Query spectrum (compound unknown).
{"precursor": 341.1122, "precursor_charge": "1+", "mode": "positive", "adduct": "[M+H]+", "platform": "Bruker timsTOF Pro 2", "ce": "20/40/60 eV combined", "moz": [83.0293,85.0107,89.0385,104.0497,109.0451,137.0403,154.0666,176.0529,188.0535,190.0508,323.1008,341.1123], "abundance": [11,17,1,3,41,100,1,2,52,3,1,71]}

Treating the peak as [M+H]+ leaves a neutral of 341.1122 - 1.0073 = 340.1049 Da.
Mass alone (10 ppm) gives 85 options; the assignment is C19H17FN2OS, error +1.1 ppm, RDBE 12.
Top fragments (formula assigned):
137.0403 C8H6FO+, loss of C11H12N2S
109.0451 C7H6F+, loss of C12H12N2OS; fluorobenzyl
104.0497 C7H6N+, loss of C12H12FNOS
Fragments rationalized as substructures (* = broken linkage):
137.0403 *C(=O)c1cccc(C)c1F
109.0451 *c1cccc(C)c1F
Hit: 2-fluoro-3-methyl-N-[2-(2-phenyl-1,3-thiazol-4-yl)ethyl]benzamide, C19H17FN2OS, Cc1cccc(C(=O)NCCc2csc(-c3ccccc3)n2)c1F
